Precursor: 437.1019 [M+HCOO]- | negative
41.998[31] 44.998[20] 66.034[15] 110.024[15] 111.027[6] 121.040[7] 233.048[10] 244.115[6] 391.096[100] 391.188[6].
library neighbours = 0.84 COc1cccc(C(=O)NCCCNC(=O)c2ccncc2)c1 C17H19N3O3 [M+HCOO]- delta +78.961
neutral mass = 392.1040
formula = C21H17ClN4O2
precursor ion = C22H18ClN4O4-
fragments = 391.096 C21H16ClN4O2-; 66.034 C4H4N-; 41.998 CNO-
diagnostic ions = 41.998 = cyanate
smiles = c1(-c2ccccc2)noc(Cn2cccc2C(=O)NCc2cccc(Cl)c2)n1
instrument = Orbitrap ID-X
collision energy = NCE 15/20/60 merged
